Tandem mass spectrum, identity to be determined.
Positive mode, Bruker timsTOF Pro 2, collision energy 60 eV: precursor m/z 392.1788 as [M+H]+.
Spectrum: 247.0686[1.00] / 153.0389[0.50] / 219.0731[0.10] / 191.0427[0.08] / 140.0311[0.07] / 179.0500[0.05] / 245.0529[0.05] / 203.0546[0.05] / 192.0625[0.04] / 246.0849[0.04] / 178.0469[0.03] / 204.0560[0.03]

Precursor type [M+H]+; M(neutral) = 392.1788 - 1.0073 = 391.1715 Da.
Of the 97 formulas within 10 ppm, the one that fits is C20H23F2N3O3 (+2.0 ppm, RDBE 10).
Diagnostic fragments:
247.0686 C13H9F2N2O+, loss of C7H15NO2
245.0529 C13H7F2N2O+, loss of C7H17NO2
219.0731 C12H9F2N2+, loss of C8H15NO3
203.0546 C12H7F2N+, loss of C8H17N2O3
191.0427 C10H5F2N2+, loss of C10H19NO3
Cleaved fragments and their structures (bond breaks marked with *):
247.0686 *C(=O)c1nn(-c2cccc(F)c2F)c2c1CCC2
245.0529 *C(=O)c1nn(-c2cccc(F)c2F)c2c1CCC2
219.0731 *c1nn(-c2cccc(F)c2F)c2c1CCC2
Candidate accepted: O=C(NC(CO)C1CCOCC1)c1nn(-c2cccc(F)c2F)c2c1CCC2, C20H23F2N3O3.
